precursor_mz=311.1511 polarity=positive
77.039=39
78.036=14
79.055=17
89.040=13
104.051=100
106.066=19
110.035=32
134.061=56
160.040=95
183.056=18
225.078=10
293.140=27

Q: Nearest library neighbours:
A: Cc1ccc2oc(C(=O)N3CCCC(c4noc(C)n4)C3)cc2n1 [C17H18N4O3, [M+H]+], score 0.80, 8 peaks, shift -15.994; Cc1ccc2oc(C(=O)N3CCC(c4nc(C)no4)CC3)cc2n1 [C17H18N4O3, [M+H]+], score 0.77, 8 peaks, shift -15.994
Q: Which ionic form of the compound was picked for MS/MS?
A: [M+H]+
Q: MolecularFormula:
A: C17H18N4O2
Q: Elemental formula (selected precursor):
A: C17H19N4O2+
Q: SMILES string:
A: c1(NC(=O)c2cc3nc(C)ccc3o2)cc(C2CCCC2)[nH]n1
Q: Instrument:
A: Bruker timsTOF Pro 2
Q: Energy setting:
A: 60 eV
Q: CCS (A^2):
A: 183.0
